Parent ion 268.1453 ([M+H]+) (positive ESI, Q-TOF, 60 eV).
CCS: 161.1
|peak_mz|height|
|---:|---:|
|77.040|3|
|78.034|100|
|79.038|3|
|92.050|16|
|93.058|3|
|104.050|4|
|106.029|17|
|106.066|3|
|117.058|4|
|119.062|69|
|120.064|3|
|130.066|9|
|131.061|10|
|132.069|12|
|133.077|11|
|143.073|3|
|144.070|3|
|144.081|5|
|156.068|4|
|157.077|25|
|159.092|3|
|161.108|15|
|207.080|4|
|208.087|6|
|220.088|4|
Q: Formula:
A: C16H17N3O
Q: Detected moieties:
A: amide, aniline nitrogen, benzene ring, pyridine, pyrrolidine
Q: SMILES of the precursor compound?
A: O=C(Nc1ccccc1N1CCCC1)c1cccnc1
